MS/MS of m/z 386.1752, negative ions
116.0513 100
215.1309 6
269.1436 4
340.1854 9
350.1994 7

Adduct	[M+Cl]-
Formula	C20H25N5O
Fragments	350.1994 C20H24N5O-, 215.1309 C12H15N4-, 116.0513 C8H6N-
Smiles	CN1CCCC(CNC(=O)Cc2ccc(C#N)cc2)C1c1cncn1C
Instrument	Bruker timsTOF Pro 2
Collision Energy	40 eV
Ccs	192.7
